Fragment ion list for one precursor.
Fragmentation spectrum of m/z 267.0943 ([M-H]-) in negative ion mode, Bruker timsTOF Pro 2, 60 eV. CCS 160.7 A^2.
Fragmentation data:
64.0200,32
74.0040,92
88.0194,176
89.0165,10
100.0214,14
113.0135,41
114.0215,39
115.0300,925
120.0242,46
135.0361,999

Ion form [M-H]-; neutral M computed as 267.0943 + 1.0073 = 268.1016.
Mass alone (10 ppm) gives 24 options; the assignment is C16H13FN2O, error +1.4 ppm, RDBE 11.
Main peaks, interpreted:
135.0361 C7H4FN2-, loss of C9H8O
120.0242 C7H3FN-, loss of C9H9NO
115.0300 C7H3N2-, loss of C9H9FO
114.0215 C7H2N2-, loss of C9H10FO
113.0135 C7HN2-, loss of C9H11FO
88.0194 C6H2N-, loss of C10H10FNO
With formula C16H13FN2O, the structure that explains the spectrum is N#Cc1c(F)cccc1NC1c2ccccc2CC1O.
